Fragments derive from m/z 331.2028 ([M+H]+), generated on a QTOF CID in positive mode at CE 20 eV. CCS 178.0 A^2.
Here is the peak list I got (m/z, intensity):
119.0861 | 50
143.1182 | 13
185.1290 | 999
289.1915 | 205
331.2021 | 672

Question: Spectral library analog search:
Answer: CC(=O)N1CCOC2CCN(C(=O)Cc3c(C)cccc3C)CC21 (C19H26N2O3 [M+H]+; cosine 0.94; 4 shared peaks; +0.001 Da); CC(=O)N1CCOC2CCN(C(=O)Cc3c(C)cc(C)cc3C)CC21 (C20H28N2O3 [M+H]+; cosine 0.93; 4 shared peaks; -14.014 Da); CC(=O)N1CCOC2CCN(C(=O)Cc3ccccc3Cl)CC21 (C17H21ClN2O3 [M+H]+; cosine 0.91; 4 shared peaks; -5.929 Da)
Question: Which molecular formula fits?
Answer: C19H26N2O3
Question: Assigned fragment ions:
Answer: 289.1915 C17H25N2O2+, 185.1290 C9H17N2O2+, 119.0861 C9H11+
Question: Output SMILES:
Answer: CCc1ccccc1CC(=O)N1CCC2OCCN(C(C)=O)C2C1
Question: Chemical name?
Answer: 1-{4-acetyl-octahydro-2H-pyrido[4,3-b][1,4]oxazin-6-yl}-2-(2-ethylphenyl)ethan-1-one
